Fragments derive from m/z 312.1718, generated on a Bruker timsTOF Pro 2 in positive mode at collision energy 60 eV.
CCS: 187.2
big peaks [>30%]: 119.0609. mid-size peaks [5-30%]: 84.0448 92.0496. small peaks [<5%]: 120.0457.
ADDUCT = [M+H]+
FORMULA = C18H21N3O2
SMILES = Cc1cc(=O)[nH]c(-c2ccc(NC(=O)CC3CCCC3)cc2)n1
NAME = 2-cyclopentyl-N-[4-(4-methyl-6-oxo-1,6-dihydropyrimidin-2-yl)phenyl]acetamide
